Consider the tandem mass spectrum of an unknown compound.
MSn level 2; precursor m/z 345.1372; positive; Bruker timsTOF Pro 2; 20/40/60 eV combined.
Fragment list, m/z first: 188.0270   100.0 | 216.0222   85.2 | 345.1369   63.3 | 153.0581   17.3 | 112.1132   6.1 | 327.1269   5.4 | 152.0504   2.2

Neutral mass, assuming [M+H]+: 345.1372 - 1.0073 = 344.1299 Da.
Against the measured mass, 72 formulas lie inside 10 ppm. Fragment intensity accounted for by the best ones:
C9H24N6O4S2 -0.4 ppm, 100%
C19H21ClN2O2 +2.2 ppm, 100%
C18H21N2O3P +2.7 ppm, 100%
C9H19ClF2N8O2 +3.4 ppm, 92%
C17H17FN4O3 +4.2 ppm, 100%
Fragment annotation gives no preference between C19H21ClN2O2 and C9H24N6O4S2; C19H21ClN2O2 is the formula (+2.2 ppm, RDBE 10).
Formulas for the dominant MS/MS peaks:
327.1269 C19H20ClN2O+, loss of water (H2O)
216.0222 C12H7ClNO+, loss of C7H15NO
188.0270 C11H7ClN+, loss of C8H15NO2
153.0581 C11H7N+, loss of C8H15ClNO2
112.1132 C7H14N+, loss of C12H8ClNO2
Taken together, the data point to O=C(c1cc(-c2ccccn2)ccc1Cl)N1CCCCC1CCO (C19H21ClN2O2).
